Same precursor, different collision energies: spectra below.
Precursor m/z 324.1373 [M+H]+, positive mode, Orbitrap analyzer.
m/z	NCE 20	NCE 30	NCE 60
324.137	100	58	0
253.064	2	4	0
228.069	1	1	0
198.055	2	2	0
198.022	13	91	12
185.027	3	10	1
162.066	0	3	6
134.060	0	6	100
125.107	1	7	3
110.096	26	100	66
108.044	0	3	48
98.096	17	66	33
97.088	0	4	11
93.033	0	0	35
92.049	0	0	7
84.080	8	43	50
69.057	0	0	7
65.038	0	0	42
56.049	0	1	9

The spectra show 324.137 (C15H22N3O3S+) as the strongest signal at low energy, with 134.060 (C8H8NO+) taking its place at high energy.
Which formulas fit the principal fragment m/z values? 198.022 C8H8NO3S+; 134.060 C8H8NO+; 110.096 C7H12N+; 98.096 C6H12N+; 97.088 C6H11N+; 84.080 C5H10N+; 65.038 C5H5+. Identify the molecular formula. C15H21N3O3S. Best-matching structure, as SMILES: N(C(C)=O)c1ccc(S(=O)(=O)N2CC(N3CCCC3)C2)cc1.
